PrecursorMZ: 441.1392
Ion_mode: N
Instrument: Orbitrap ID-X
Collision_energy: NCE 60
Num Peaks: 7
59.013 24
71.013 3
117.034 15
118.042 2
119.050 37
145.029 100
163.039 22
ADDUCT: [M-H]-
NEUTRAL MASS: 442.1475
PRECURSOR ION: C20H25O11-
FRAGMENTS: 145.029 C9H5O2-; 119.050 C8H7O-; 59.013 C2H3O2-
FORMULA: C20H26O11
CLASS: Lipids and lipid-like molecules / Glycerolipids
NP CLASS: Shikimates and Phenylpropanoids; Phenylpropanoids (C6-C3); Cinnamic acids and derivatives
GROUPS: ester; phenol; alcohol; glycoside; benzene ring
SMILES: CC(=O)OCC(COC(=O)C=Cc1ccc(O)cc1)OC1OC(CO)C(O)C(O)C1O
NAME: Regaloside B
